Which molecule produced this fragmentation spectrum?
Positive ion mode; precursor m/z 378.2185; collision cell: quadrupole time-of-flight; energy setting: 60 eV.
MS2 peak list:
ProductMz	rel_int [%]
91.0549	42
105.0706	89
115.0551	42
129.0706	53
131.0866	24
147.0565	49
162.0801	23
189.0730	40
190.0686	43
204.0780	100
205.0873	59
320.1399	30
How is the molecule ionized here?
[M+H]+
Formula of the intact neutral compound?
C23H27N3O2
Structure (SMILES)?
Cc1ccc(C2CC(C)N(C(=O)c3cc(C(C)C)nc4onc(C)c34)C2)cc1
